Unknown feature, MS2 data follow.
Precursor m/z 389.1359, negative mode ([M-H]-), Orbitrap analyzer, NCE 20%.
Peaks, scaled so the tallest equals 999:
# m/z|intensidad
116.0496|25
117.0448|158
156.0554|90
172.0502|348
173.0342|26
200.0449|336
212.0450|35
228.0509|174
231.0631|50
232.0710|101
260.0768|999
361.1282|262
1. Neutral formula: C20H18N6O3
2. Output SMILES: C(c1c[nH]c2ccccc12)C(NC(=O)c1ccc(-n2cnnn2)cc1)C(=O)OC
